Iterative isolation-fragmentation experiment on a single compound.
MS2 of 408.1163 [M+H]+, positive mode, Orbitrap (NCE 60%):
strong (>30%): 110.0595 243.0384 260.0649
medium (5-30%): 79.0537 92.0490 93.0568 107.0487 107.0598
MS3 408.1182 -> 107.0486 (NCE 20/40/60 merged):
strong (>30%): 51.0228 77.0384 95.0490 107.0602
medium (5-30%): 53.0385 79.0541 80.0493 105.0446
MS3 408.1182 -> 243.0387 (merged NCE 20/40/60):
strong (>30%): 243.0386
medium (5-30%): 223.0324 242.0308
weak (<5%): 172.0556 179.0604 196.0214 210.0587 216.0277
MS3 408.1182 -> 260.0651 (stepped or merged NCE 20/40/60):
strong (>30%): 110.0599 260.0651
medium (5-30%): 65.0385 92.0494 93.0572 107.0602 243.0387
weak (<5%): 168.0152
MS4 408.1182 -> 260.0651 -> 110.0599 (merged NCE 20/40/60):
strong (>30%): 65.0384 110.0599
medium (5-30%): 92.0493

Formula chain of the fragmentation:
C22H19FN3O2S+ -(C15H12FN3OS)-> C7H7O+
C22H19FN3O2S+ -(C9H11NO2)-> C13H8FN2S+
C22H19FN3O2S+ -(C9H8O2)-> C13H11FN3S+
{"formula": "C22H18FN3O2S", "smiles": "O=C(CCOc1ccccc1)N(Cc1ccccn1)c1nc2c(F)cccc2s1"}
